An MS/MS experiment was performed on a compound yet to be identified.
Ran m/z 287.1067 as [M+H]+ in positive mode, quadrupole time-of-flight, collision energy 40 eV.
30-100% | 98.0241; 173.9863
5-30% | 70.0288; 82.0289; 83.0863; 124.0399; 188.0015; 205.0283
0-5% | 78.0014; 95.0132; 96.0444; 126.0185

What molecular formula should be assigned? C12H18N2O4S. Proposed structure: CNS(=O)(=O)c1ccc(C(=O)NCC2(C)CCC2)o1.
